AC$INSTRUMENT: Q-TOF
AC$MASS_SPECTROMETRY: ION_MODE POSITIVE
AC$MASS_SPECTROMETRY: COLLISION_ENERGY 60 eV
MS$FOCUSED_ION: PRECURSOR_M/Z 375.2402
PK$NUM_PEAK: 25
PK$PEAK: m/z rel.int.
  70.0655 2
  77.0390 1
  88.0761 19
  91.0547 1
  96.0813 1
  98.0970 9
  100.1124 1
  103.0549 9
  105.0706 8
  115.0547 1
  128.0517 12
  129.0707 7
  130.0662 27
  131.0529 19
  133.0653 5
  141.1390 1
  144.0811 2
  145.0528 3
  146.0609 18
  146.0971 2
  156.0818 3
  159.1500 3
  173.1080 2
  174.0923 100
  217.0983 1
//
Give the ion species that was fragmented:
[M+H]+
What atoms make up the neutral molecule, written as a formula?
C20H30N4O3
Annotated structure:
CC1(C)CN(C(=O)NCCN2CCc3ccccc3C2=O)CCN1CCO
